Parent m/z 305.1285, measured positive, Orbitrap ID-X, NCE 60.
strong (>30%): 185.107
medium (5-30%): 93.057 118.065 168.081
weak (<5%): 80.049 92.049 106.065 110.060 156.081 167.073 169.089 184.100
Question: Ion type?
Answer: [M+H]+
Question: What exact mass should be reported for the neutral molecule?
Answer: 304.1212
Question: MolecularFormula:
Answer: C19H16N2O2
Question: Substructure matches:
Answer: amide; phenol; benzene ring; pyridine
Question: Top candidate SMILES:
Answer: O=C(Nc1ccc(Cc2ccncc2)cc1)c1ccccc1O
